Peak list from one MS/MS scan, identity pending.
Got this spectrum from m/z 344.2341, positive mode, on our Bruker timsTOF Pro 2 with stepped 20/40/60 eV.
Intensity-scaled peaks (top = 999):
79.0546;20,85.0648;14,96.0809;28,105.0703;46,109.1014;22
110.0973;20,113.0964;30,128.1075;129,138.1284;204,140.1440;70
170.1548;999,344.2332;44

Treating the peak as [M+H]+ leaves a neutral of 344.2341 - 1.0073 = 343.2268 Da.
At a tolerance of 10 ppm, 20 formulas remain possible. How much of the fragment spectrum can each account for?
C17H30FN3O3 -0.9 ppm, 99%
C18H34NO3P -2.4 ppm, 99%
C20H29N3O2 +2.5 ppm, 99%
C13H26FN9O +7.0 ppm, 99%
Coverage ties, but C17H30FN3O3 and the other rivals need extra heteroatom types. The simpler C20H29N3O2 is right (+2.5 ppm; RDBE 8).
Taking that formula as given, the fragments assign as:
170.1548 C10H20NO+, loss of C10H10N2O
140.1440 C9H18N+, loss of C11H12N2O2
138.1284 C9H16N+, loss of C11H14N2O2
128.1075 C7H14NO+, loss of C13H16N2O
105.0703 C8H9+, loss of C12H21N3O2
Final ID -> CCCC1(COC)CCCN1Cc1nc(Cc2ccccc2C)no1 | C20H29N3O2
